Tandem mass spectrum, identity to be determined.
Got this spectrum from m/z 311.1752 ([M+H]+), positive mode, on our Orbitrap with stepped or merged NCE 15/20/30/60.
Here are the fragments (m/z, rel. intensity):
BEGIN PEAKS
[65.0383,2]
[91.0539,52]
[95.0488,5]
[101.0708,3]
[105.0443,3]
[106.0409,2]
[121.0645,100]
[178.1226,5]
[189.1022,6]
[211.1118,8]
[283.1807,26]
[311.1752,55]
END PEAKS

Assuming [M+H]+, what neutral mass results? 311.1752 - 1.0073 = 310.1679 Da.
13 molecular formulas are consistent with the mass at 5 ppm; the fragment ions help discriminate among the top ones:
C19H22N2O2 -0.7 ppm, 100%
C12H19FN8O +4.3 ppm, 88%
C16H23FN2O3 -4.3 ppm, 96%
Of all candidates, C19H22N2O2 explains the product ions best (-0.7 ppm, RDBE 10).
Peak-by-peak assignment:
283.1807 C18H23N2O+, loss of carbon monoxide (CO)
189.1022 C11H13N2O+, loss of C8H10O
178.1226 C11H16NO+, loss of C8H7NO
121.0645 C8H9O+, loss of C11H14N2O
101.0708 C4H9N2O+, loss of C15H14O
95.0488 C6H7O+, loss of C13H16N2O
91.0539 C7H7+, loss of C12H16N2O2; benzyl/tropylium
Top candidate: 1-Benzyl-4-[(3-methoxyphenyl)methyl]piperazin-2-one, C19H22N2O2, SMILES COc1cccc(CN2CCN(Cc3ccccc3)C(=O)C2)c1
